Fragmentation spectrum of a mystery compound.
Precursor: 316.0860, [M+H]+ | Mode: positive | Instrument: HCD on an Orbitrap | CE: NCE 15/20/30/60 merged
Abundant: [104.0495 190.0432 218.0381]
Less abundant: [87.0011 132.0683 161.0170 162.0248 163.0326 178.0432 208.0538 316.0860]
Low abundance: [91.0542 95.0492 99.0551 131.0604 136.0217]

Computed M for [M+H]+: 316.0860 - 1.0073 = 315.0787
27 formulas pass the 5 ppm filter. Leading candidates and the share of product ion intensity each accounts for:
C13H15ClFN3O3 +0.4 ppm, 85%
C14H13N5O2S -0.9 ppm, 100%
C11H14FN5O3S -4.5 ppm, 100%
Result: C14H13N5O2S (-0.9 ppm, RDBE 11). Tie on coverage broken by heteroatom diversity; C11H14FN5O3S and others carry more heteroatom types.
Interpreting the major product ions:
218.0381 C10H8N3OS+, loss of C4H6N2O
190.0432 C9H8N3S+, loss of C5H6N2O2
178.0432 C8H8N3S+, loss of C6H6N2O2
161.0170 C8H5N2S+, loss of C6H9N3O2
99.0551 C4H7N2O+, loss of C10H7N3OS
Parts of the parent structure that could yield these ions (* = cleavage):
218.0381 *C(=O)CSc1ncnn1-c1ccccc1
190.0432 *CSc1ncnn1-c1ccccc1
178.0432 *Sc1ncnn1-c1ccccc1
99.0551 *Nc1cc(C)on1
Final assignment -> N-(5-methyl-3-isoxazolyl)-2-[(1-phenyl-1H-1,2,4-triazol-5-yl)sulfanyl]acetamide, C14H13N5O2S, Cc1cc(NC(=O)CSc2ncnn2-c2ccccc2)no1
